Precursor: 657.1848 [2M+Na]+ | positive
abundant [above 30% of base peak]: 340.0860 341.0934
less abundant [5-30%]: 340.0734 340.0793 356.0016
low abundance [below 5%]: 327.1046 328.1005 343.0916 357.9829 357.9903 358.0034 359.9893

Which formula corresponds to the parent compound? C16H13F2N3O2. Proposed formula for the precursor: C32H26F4N6NaO4+. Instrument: Bruker timsTOF Pro 2. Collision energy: 40 eV. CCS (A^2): 249.0.
